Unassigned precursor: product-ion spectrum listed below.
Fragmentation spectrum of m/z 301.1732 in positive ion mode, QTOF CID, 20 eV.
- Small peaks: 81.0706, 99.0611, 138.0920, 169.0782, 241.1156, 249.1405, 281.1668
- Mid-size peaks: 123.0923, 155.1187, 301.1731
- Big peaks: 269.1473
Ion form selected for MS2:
[M+H]+
What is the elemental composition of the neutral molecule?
C15H22F2N2O2
Suggested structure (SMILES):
C1(CCOC)(c2noc(C3CCCC(F)(F)C3)n2)CCC1
